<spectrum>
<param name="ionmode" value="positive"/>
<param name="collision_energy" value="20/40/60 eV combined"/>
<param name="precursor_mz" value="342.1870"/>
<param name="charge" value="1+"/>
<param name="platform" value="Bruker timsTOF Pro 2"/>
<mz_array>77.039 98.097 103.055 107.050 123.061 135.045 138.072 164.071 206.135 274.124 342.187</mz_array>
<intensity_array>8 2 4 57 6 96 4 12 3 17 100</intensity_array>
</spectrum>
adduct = [M+H]+
formula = C21H24FNO2
precursor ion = C21H25FNO2+
groups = carboxylic acid; tertiary amine; benzene ring; aryl fluoride
smiles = O=C(O)c1ccc(CN(CCc2cccc(F)c2)C2CCCC2)cc1
